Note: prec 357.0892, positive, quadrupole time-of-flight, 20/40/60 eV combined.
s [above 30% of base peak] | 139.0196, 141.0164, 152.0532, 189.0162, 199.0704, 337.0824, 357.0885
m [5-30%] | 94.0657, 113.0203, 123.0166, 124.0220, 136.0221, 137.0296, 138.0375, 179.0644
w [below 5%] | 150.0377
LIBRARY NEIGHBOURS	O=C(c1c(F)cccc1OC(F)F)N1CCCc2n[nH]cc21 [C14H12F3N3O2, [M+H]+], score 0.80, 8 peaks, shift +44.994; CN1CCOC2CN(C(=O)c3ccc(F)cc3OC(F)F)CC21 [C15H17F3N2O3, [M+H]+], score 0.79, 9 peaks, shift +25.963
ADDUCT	[M+H]+
NEUTRAL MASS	356.0806
CANDIDATE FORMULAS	C16H15F3N2O2S (+3.6 ppm), C9H19ClF2N2O8 (+6.0 ppm), C21H12N2O4 (+6.2 ppm), C13H11F3N6O3 (-7.2 ppm); 130 CHNOPSFCl formulas within 10 ppm
FORMULA	C16H15F3N2O2S
RDBE	9
GROUPS	amide; benzene ring; piperidine; thiazole; aryl fluoride
SMILES	c1(C(=O)N2CCC(c3nccs3)CC2)c(F)cccc1OC(F)F
